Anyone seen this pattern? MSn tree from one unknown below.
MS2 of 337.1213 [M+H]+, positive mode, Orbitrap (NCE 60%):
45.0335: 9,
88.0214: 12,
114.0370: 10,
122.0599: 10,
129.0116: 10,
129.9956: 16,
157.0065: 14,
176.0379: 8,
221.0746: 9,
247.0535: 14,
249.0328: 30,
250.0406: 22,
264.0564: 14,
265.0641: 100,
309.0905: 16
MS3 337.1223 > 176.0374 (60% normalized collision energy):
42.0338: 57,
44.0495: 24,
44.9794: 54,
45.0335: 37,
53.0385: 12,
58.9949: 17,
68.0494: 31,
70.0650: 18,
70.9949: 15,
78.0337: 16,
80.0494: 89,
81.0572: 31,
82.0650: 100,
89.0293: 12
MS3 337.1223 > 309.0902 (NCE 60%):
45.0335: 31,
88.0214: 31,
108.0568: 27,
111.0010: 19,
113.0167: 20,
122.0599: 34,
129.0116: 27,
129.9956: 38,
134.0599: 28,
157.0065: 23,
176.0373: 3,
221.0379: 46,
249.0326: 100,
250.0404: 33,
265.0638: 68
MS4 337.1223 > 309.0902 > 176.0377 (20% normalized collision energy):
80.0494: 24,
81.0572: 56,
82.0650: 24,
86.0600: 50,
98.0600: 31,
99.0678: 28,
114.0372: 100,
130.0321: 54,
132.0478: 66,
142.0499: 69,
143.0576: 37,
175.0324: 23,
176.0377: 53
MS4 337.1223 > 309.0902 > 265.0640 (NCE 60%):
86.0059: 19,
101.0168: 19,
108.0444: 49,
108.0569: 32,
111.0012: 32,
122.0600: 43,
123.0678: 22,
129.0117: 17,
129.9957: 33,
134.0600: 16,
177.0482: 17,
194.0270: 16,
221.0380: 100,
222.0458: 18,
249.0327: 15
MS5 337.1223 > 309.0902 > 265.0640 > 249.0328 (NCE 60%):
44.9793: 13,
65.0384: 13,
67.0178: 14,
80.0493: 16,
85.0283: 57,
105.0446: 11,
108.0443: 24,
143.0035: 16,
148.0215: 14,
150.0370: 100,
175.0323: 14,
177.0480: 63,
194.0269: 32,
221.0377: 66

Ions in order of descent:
C16H21N2O4S+ -(C2H4)-> C14H17N2O4S+ -(C2H4O)-> C12H13N2O3S+ -(CH4)-> C11H9N2O3S+
Question: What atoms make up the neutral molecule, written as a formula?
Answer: C16H20N2O4S
Question: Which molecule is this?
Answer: ethyl 3-(2-hydroxyethyl)-2-[(4-methoxyphenyl)imino]-4-methyl-2,3-dihydro-1,3-thiazole-5-carboxylate
Question: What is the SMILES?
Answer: CCOC(=O)c1sc(=Nc2ccc(OC)cc2)n(CCO)c1C
